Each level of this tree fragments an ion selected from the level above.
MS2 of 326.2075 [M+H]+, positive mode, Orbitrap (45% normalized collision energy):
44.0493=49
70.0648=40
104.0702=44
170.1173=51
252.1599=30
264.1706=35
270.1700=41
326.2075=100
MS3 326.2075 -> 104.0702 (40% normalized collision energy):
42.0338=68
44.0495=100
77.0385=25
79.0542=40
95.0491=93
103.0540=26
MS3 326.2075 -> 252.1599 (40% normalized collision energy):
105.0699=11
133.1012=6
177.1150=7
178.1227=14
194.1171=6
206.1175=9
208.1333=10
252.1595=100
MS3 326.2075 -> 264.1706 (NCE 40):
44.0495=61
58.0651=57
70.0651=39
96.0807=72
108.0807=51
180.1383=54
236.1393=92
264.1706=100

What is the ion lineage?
C16H28N3O4+ -(C12H18N2O2)-> C4H10NO2+
C16H28N3O4+ -(C2H6O2)-> C14H22N3O2+
Identify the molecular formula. C16H27N3O4
Best-matching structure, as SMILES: Cc1noc(C2CCCOC2C2CCN(CC(O)CO)CC2)n1
